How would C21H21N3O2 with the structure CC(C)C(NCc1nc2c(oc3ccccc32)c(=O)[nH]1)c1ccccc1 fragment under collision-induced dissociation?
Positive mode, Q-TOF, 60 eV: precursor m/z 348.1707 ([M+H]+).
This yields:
65.039 2, 91.054 100, 105.070 6, 169.040 7, 170.024 4, 172.039 6
CCS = 186.2
